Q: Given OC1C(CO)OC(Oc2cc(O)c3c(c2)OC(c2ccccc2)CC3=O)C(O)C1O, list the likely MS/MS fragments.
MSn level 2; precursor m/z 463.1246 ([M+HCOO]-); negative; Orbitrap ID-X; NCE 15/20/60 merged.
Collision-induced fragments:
417.1187 341 C21H21O9-
297.0759 53 C17H13O5-
279.0655 41 C17H11O4-
255.0653 999 C15H11O4-
213.0547 85 C13H9O3-
211.0754 62 C14H11O2-
151.0028 91 C7H3O4-
44.9977 67 CHO2-
